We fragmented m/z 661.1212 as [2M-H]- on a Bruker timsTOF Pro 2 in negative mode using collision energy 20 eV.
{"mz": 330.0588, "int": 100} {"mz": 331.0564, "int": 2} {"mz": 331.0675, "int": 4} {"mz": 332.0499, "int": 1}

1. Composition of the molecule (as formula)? C14H18ClNO4S
